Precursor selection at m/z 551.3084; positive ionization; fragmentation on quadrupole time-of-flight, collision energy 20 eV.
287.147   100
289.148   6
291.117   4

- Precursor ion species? [2M+Na]+
- What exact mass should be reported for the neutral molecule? 264.1586
- what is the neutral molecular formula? C13H20N4O2
